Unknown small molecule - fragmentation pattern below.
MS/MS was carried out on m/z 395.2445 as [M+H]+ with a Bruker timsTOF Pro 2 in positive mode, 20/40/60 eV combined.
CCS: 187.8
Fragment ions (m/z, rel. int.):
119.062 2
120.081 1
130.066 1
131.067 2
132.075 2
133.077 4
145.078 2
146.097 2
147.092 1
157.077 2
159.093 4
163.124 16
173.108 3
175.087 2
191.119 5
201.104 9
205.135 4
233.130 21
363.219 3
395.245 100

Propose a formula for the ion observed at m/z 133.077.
C8H9N2+
What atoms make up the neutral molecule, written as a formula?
C23H30N4O2
From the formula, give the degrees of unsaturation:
11
What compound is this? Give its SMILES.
COCCn1nccc1C12CCC(C1)C2C(=O)N1CCC(c2cccnc2)CC1
